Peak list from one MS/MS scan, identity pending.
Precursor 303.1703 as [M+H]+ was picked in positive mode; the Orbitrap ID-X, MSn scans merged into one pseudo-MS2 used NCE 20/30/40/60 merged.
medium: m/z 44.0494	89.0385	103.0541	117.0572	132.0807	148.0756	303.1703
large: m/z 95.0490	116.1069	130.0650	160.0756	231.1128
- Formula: C17H22N2O3
- Proposed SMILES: COc1cccc2[nH]cc(CC(=O)N3CCOCC3(C)C)c12
